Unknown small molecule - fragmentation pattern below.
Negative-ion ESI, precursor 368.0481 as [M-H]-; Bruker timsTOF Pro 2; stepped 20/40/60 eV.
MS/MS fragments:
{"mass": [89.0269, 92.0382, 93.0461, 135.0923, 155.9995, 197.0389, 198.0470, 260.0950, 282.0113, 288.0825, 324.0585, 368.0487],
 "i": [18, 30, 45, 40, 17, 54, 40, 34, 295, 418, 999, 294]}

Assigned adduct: [M-H]-. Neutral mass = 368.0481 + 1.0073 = 369.0554 Da.
formula_candidates=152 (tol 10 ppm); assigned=C15H16ClN3O4S; error=+1.0 ppm; rdbe=9
Identify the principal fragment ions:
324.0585 C14H15ClN3O2S-, loss of carbon dioxide (CO2)
288.0825 C14H14N3O2S-, loss of CHClO2
282.0113 C11H9ClN3O2S-, loss of C4H6O2
197.0389 C8H9N2O2S-, loss of C7H6ClNO2
135.0923 C8H11N2-, loss of C7H4ClNO4S
93.0461 C5H5N2-, loss of C10H10ClNO4S
Substructures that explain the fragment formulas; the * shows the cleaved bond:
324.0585 *c1cc(NS(=O)(=O)c2cn3c(n2)CCCC3C)ccc1Cl
288.0825 *c1ccc(NS(=O)(=O)c2cn3c(n2)CCCC3C)cc1*
197.0389 *S(=O)(=O)c1cn2c(n1)CCCC2C
135.0923 *c1cn2c(n1)CCCC2C
So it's CC1CCCc2nc(S(=O)(=O)Nc3ccc(Cl)c(C(=O)O)c3)cn21, which fits C15H16ClN3O4S.
